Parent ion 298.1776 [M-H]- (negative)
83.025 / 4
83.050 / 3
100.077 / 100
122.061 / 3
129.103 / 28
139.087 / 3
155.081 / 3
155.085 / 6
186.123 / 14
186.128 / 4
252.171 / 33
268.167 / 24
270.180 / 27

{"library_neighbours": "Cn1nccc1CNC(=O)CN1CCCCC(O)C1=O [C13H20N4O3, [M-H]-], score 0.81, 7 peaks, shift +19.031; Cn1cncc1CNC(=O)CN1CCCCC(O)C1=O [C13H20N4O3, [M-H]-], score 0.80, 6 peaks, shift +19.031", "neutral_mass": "299.1845", "formula": "C14H25N3O4", "smiles": "CNC(=O)C(C)(C)CNC(=O)CN1CCCCC(O)C1=O", "instrument": "Bruker timsTOF Pro 2", "collision_energy": "40 eV", "ccs": "174.3"}
